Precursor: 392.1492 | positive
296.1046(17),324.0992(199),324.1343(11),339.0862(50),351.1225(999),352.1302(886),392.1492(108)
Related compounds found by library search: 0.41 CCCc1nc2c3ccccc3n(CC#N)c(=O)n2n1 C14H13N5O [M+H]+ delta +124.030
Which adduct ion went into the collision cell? [M+H]+
Top-ranked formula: C23H21NO5
Write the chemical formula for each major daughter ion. 352.1302 C21H20O5+; 351.1225 C21H19O5+; 324.0992 C19H16O5+
What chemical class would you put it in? Isoflavonoids / Isoflav-2-enes
2D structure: CCc1cc2c(=O)c(-c3ccc4c(c3)OCCCO4)c(C)oc2cc1OCC#N
MS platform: Orbitrap ID-X
CE: NCE 45%
